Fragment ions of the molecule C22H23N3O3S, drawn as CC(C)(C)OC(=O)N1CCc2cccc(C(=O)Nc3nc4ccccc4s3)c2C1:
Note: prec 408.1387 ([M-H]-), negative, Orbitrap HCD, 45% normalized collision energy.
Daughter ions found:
124.022[32]
149.017[43]
177.048[24]
308.085[100] = C17H14N3OS-
